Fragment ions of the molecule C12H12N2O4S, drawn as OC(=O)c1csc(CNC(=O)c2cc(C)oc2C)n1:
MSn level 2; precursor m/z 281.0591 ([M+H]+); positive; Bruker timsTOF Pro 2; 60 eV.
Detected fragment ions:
Large: 81.0342 [C5H5O+] 123.0445 [C7H7O2+]
Medium: 95.0500 [C6H7O+]
